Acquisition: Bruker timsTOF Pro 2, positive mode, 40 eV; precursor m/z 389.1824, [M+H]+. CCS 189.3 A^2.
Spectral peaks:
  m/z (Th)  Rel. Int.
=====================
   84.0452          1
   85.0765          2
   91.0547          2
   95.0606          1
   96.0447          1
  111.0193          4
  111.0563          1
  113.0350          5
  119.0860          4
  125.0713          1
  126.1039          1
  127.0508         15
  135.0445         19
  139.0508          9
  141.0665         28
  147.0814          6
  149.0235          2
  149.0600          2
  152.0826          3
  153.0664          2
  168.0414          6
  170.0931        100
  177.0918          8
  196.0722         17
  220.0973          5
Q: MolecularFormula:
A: C19H24N4O5
Q: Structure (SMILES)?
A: CN1C(=O)NC2(CCN(C(=O)NCC(C)(C)c3ccc4c(c3)OCO4)C2)C1=O
